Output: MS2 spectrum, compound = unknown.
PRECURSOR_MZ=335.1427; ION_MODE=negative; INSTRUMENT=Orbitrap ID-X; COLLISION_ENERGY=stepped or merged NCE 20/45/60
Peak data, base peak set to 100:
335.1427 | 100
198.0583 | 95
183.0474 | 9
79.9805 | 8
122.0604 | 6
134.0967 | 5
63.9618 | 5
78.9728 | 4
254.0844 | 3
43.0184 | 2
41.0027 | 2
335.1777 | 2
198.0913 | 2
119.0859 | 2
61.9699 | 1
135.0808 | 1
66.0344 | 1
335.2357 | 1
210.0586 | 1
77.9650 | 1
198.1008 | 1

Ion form [M-H]-; neutral M computed as 335.1427 + 1.0073 = 336.1500.
5 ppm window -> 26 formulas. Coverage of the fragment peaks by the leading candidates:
C11H25N6O2PS +0.7 ppm, 97%
C10H21FN8O2S +2.2 ppm, 98%
C17H24N2O3S -2.3 ppm, 100%
Most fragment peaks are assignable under C17H24N2O3S, so it is kept (-2.3 ppm, RDBE 7).
Taking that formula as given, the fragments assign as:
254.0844 C12H16NO3S-, loss of C5H7N
198.0583 C9H12NO2S-, loss of C8H11NO
183.0474 C9H11O2S-, loss of C8H12N2O
122.0604 C7H8NO-, loss of C10H15NO2S
79.9805 H2NO2S-, loss of C17H21NO
78.9728 HNO2S-, loss of C17H22NO
63.9618 O2S-, loss of C17H23N2O
Which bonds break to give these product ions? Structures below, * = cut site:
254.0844 *C(O)CCNS(=O)(=O)c1cc(C)c(C)cc1C
198.0583 *NS(=O)(=O)c1cc(C)c(C)cc1C
183.0474 *S(=O)(=O)c1cc(C)c(C)cc1C
122.0604 *CC(O)c1cccn1C
The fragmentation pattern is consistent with Cc1cc(C)c(S(=O)(=O)NCCC(O)c2cccn2C)cc1C, formula C17H24N2O3S.
